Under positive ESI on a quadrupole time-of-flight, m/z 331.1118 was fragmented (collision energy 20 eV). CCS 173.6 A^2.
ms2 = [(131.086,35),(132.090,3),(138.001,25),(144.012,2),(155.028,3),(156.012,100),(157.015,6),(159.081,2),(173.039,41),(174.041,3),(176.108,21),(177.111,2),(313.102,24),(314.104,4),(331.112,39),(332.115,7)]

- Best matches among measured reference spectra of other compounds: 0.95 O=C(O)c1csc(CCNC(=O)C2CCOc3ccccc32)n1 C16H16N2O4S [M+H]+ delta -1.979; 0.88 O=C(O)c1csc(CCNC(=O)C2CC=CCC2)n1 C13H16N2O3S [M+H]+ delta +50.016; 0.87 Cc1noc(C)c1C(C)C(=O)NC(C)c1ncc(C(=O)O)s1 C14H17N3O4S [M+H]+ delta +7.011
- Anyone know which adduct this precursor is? [M+H]+
- Chemical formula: C17H18N2O3S
- Major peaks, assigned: 156.012 C6H6NO2S+; 138.001 C6H4NOS+; 131.086 C10H11+
- Anyone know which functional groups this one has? carboxylic acid, amide, benzene ring, thiazole
- Putative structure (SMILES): O=C(O)c1csc(CCNC(=O)C2CCc3ccccc3C2)n1
